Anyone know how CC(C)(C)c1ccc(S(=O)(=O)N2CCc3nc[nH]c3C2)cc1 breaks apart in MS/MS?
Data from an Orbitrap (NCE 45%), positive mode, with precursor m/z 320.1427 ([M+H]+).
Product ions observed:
68.0490 = 58 | 94.0524 = 178 | 95.0602 = 998 | 98.0595 = 142 | 105.0697 = 47 | 107.0603 = 94 | 112.0750 = 61 | 122.0710 = 126 |
123.0791 = 74 | 142.0858 = 999 | 151.1116 = 72 | 161.1071 = 441 | 179.0630 = 88 | 180.0209 = 50 | 197.0630 = 208 | 320.1426 = 492
